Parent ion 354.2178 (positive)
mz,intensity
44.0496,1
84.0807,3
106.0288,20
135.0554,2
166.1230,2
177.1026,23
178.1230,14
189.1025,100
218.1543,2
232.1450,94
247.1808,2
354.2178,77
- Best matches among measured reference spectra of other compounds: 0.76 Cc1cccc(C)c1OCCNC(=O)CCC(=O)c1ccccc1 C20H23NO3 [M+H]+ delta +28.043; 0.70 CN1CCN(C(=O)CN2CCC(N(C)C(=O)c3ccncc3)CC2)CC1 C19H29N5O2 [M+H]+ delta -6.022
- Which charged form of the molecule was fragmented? [M+H]+
- Formula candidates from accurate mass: C21H27N3O2 (+0.6 ppm), C14H27N9S (-1.4 ppm), C13H31N5O4S (+2.4 ppm), C18H28FN3O3 (-2.7 ppm), C16H28ClN7 (+3.0 ppm); 16 CHNOPSFCl formulas within 5 ppm
- What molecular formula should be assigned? C21H27N3O2
- Give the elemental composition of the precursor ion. C21H28N3O2+
- Note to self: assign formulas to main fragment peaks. 232.1450 C13H18N3O+; 189.1025 C11H13N2O+; 178.1230 C11H16NO+; 177.1026 C10H13N2O+; 106.0288 C6H4NO+
- What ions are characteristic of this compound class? 84.0807 = tetrahydropyridinium (piperidine type)
- Structure, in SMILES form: Cc1ccc(C)c(OCCNC2CCN(C(=O)c3ccncc3)CC2)c1
- MS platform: Orbitrap ID-X
- CE: 20% (normalized)
